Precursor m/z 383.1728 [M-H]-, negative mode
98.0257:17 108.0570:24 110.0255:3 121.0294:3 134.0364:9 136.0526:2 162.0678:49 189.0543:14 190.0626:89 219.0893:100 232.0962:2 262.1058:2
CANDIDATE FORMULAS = C19H32Cl2F2O (+0.6 ppm), C20H24N4O4 (+0.8 ppm), C20H32O3S2 (+2.1 ppm), C19H35Cl2FS (-5.2 ppm), C10H25ClF4N8O (+6.5 ppm); 82 CHNOPSFCl formulas within 10 ppm
FORMULA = C20H24N4O4
SMILES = COc1ccc(CCN2CC(C(=O)Nc3ccc(N)nc3)CC2=O)cc1OC
INSTRUMENT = Bruker timsTOF Pro 2
COLLISION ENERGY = 40 eV
CCS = 192.2
